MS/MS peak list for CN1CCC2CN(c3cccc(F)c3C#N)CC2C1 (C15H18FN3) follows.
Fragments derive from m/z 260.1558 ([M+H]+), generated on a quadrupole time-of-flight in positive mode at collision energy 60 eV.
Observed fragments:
m=77.039;h=19,
m=82.065;h=16,
m=94.065;h=36,
m=100.018;h=18,
m=102.035;h=35,
m=108.081;h=28,
m=120.024;h=21,
m=122.040;h=49,
m=127.029;h=18,
m=147.036;h=40,
m=148.055;h=23,
m=149.051;h=100,
m=185.065;h=24,
m=187.066;h=18,
m=199.067;h=31
